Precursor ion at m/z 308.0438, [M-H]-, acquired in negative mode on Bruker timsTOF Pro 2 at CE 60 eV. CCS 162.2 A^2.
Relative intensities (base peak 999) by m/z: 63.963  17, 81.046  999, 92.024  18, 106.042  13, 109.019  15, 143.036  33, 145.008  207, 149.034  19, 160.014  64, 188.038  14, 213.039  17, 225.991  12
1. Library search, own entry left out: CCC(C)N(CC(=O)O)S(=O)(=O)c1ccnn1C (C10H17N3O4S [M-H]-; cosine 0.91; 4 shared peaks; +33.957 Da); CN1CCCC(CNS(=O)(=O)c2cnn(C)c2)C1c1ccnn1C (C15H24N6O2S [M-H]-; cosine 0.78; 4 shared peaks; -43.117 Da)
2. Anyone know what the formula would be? C9H10F3N5O2S
3. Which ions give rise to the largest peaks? 145.008 C4H5N2O2S-; 81.046 C4H5N2-
4. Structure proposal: Cn1cc(S(=O)(=O)Nc2cn(C)nc2C(F)(F)F)cn1
